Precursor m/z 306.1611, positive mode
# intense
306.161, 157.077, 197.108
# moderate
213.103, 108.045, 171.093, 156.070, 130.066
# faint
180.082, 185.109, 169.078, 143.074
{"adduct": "[M+H]+", "neutral_mass": "305.1528", "candidate_formulas": "C19H19N3O (+3.3 ppm), C11H20F5N3O (+3.8 ppm), C14H19F4N3 (+7.6 ppm); 21 CHNOPSFCl formulas within 10 ppm", "formula": "C19H19N3O", "precursor_ion": "C19H20N3O+", "fragments": "213.103 C13H13N2O+, 197.108 C13H13N2+, 180.082 C13H10N+, 171.093 C11H11N2+, 157.077 C10H9N2+, 156.070 C10H8N2+, 130.066 C9H8N+, 108.045 C6H6NO+", "groups": "benzene ring; pyridine; pyrrolidine", "smiles": "c1ccc2c(N3CCC(OCc4ccncc4)C3)ccnc2c1", "name": "4-{3-[(pyridin-4-yl)methoxy]pyrrolidin-1-yl}quinoline", "instrument": "Bruker timsTOF Pro 2", "collision_energy": "40 eV", "ccs": "165.3"}
